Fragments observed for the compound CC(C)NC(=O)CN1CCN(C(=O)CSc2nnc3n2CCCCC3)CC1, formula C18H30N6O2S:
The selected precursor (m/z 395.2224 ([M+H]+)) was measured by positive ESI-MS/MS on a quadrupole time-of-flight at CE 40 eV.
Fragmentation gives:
m/z: 210.070; 182.075; 212.067; 186.161; 96.081; 99.092
Abundance: 100; 13; 6; 3; 2; 2
assignment: C9H12N3OS+; C8H12N3S+; -; C9H20N3O+; C6H10N+; C5H11N2+
Ion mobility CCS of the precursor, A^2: 190.7
